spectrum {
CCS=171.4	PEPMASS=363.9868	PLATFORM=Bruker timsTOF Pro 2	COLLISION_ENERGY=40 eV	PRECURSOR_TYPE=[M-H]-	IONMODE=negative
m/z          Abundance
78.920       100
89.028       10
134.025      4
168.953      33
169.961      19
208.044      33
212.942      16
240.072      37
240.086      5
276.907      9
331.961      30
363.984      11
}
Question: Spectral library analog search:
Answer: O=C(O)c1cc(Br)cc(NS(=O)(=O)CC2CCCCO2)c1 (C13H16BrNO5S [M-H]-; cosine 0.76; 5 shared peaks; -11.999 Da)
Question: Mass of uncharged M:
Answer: 364.9933
Question: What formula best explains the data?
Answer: C12H16BrNO5S
Question: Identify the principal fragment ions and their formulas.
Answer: 240.072 C11H14NO3S-, 208.044 C10H10NO2S-, 78.920 Br-
Question: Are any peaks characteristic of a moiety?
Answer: 78.920 = bromide
Question: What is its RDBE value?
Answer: 5
Question: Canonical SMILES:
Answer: C(C)C(CS(=O)(=O)Nc1cc(Br)cc(C(=O)O)c1)OC
Question: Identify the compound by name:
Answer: 3-bromo-5-(2-methoxybutanesulfonamido)benzoic acid
